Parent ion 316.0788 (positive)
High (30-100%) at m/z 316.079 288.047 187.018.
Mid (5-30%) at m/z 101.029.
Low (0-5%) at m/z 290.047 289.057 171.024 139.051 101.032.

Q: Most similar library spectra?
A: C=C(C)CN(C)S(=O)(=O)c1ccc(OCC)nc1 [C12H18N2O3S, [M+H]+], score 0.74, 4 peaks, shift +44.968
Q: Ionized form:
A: [M+H-CH3OH]+
Q: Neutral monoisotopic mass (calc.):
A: 347.0973
Q: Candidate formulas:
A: C13H21N3O4S2 (+1.1 ppm), C19H16F3NS (+6.3 ppm), C18H16ClF2N3 (-6.8 ppm); 84 CHNOPSFCl formulas within 10 ppm
Q: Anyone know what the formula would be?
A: C13H21N3O4S2
Q: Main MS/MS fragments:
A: 289.057 C10H15N3O3S2+, 288.047 C10H14N3O3S2+, 187.018 C6H7N2O3S+, 171.024 C6H7N2O2S+, 101.029 C4H7NS+
Q: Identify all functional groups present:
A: amide; methoxy; sulfonamide; thioether
Q: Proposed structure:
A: COCCN(C1CCSC1)S(=O)(=O)c1cc(C(N)=O)n(C)c1
Q: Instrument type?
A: Bruker timsTOF Pro 2
Q: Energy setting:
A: 20 eV
Q: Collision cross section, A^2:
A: 172.9
